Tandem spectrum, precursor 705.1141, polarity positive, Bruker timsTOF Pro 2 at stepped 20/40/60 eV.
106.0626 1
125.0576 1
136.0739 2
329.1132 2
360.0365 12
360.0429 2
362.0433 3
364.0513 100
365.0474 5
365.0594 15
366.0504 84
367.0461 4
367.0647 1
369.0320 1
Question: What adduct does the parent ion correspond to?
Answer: [2M+Na]+
Question: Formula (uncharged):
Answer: C15H20BrNO3
Question: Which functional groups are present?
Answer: amide; methoxy; benzene ring; pyrrolidine; aryl bromide
Question: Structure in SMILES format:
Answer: COCC1CCN(C(=O)C(C)Oc2cccc(Br)c2)C1
